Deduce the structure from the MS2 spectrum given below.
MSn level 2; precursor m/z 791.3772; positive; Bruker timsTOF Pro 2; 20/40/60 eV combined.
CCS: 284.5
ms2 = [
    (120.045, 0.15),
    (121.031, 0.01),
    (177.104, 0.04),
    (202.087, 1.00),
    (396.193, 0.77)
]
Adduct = [2M+H]+
Formula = C22H25N3O4
Smiles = C1(C)CC1C(=O)Nc1ccc(C(=O)NC2CCN(C(=O)c3ccco3)CC2)cc1
